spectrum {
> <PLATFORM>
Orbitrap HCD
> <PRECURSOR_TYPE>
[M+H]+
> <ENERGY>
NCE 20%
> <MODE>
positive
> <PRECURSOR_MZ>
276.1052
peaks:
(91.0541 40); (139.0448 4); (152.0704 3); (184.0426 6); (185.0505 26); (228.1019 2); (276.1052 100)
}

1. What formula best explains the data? C15H17NO2S
2. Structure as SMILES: COc1cc(C)nc(OC)c1SCc1ccccc1
